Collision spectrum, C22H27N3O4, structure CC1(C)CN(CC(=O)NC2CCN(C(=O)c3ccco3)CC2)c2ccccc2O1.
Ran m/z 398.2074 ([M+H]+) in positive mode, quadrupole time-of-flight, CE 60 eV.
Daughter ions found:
mz <- c(93.0339, 95.0131, 107.0495, 108.0450, 120.0449, 122.0593, 133.0523, 134.0604, 148.0762, 160.0765, 161.0835, 176.1077)
intensity <- c(11, 15, 6, 6, 100, 8, 6, 15, 34, 6, 9, 67)
